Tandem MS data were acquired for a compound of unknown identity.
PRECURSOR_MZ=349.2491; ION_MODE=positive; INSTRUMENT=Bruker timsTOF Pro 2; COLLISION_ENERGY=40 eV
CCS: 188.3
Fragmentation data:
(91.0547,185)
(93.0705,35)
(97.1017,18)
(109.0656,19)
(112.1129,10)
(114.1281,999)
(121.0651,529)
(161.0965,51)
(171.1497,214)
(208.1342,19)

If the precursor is [M+H]+, then M = 349.2491 - 1.0073 = 348.2418 Da.
Only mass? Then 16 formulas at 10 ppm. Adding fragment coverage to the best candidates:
C13H32N8OS -0.4 ppm, 62%
C20H32N2O3 +1.5 ppm, 99%
C14H33N6O2P +4.5 ppm, 62%
C13H29FN8O2 +6.0 ppm, 61%
C16H28N8O +9.2 ppm, 98%
Fragment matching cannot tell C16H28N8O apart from C20H32N2O3; the correct formula is C20H32N2O3 (+1.5 ppm, RDBE 6).
Candidate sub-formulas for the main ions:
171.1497 C9H19N2O+, loss of C11H14O2
161.0965 C11H13O+, loss of C9H20N2O2
121.0651 C8H9O+, loss of C12H24N2O2
114.1281 C7H16N+, loss of C13H17NO3
93.0705 C7H9+, loss of C13H24N2O3
91.0547 C7H7+, loss of C13H26N2O3; benzyl/tropylium
Pieces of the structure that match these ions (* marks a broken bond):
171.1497 *NCC(=O)N1C(C)CCCC1C
161.0965 *CC(*)(C)Cc1ccccc1OC
121.0651 *Cc1ccccc1OC
114.1281 *N1C(C)CCCC1C
Answer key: 1-(2,6-dimethylpiperidin-1-yl)-2-{[1-hydroxy-3-(2-methoxyphenyl)-2-methylpropan-2-yl]amino}ethan-1-one (C20H32N2O3); SMILES COc1ccccc1CC(C)(CO)NCC(=O)N1C(C)CCCC1C
Stereochemistry: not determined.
